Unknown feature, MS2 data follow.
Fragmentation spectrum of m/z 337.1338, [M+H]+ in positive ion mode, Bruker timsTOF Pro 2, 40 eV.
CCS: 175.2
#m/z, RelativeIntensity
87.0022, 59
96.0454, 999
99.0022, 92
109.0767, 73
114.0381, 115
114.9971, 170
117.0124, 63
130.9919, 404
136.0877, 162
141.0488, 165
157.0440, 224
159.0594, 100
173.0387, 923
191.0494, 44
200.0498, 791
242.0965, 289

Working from [M+H]+: M = 337.1338 - 1.0073 = 336.1265 Da.
Searched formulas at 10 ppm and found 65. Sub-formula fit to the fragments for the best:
C12H21FN4O4S -0.7 ppm, 100%
C15H20N4O3S +2.7 ppm, 100%
C10H21ClN8OS +5.3 ppm, 100%
Tied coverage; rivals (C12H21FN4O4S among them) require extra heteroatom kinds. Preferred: C15H20N4O3S, +2.7 ppm, RDBE 8.
Breaking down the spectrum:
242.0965 C10H16N3O2S+, loss of C5H5NO
157.0440 C6H9N2OS+, loss of C9H12N2O2
130.9919 C3H3N2O2S+, loss of C12H18N2O
114.9971 C3H3N2OS+, loss of C12H18N2O2
109.0767 C6H9N2+, loss of C9H12N2O3S
96.0454 C5H6NO+, loss of C10H15N3O2S
87.0022 C2H3N2S+, loss of C13H18N2O3
Likely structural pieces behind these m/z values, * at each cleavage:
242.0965 *C1CCN(S(=O)(=O)c2cn(C(C)C)cn2)C1
130.9919 *n1cnc(S(*)(=O)=O)c1
109.0767 *c1cn(C(C)C)cn1
96.0454 *Oc1cccnc1
In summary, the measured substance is CC(C)n1cnc(S(=O)(=O)N2CCC(Oc3cccnc3)C2)c1, of composition C15H20N4O3S.
